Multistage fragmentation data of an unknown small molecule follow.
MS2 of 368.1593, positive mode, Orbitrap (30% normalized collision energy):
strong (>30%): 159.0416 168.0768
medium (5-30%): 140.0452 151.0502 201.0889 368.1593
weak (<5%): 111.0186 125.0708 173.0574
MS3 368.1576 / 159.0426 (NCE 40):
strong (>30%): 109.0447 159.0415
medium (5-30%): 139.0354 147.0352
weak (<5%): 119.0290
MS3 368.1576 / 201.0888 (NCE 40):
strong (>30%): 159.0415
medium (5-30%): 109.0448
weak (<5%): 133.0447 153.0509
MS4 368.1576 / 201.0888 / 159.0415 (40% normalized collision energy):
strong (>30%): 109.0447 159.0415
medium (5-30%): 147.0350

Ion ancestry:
C18H21F3N3O2+, minus C10H16F3O gives C8H5N3O+
C18H21F3N3O2+, minus C7H9N3O2 gives C11H12F3+, minus C3H6 gives C8H6F3+
ADDUCT: [M+H]+
FORMULA: C18H20F3N3O2
SMILES: CC(C)C(NC(=O)c1cnn2c1OCCC2)c1cccc(C(F)(F)F)c1
